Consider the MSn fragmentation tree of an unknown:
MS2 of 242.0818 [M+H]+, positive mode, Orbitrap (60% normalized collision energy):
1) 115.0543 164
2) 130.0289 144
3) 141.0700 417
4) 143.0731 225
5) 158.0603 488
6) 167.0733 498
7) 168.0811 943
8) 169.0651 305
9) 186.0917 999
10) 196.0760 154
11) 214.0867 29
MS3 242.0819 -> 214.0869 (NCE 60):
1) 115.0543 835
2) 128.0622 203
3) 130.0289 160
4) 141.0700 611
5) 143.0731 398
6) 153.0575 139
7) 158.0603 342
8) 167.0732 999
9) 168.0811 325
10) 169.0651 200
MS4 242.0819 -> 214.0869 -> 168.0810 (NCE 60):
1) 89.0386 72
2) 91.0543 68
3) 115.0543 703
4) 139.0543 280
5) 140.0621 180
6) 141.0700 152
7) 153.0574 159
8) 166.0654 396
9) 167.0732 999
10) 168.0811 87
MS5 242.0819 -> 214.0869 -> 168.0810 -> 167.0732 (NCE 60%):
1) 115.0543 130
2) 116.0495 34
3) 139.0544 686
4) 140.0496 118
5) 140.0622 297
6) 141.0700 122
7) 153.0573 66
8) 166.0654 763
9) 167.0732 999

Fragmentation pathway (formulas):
C14H12NO3+ -(CO)-> C13H12NO2+ -(CH2O2)-> C12H10N+ -(H)-> C12H9N+
What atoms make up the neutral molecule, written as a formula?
C14H11NO3
Q: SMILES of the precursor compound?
CC1(C)C(=O)NC2=C1C(=O)C(=O)c1ccccc12
